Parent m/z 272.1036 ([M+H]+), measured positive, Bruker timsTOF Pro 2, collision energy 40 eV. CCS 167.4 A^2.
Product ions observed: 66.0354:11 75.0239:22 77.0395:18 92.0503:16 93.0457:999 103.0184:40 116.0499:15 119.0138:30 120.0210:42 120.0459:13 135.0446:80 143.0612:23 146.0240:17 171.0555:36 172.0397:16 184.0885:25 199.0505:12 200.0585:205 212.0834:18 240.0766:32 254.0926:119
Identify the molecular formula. C14H13N3O3. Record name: methyl 3-(2-methylpyrimidine-4-amido)benzoate. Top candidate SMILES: COC(=O)c1cccc(NC(=O)c2ccnc(C)n2)c1.
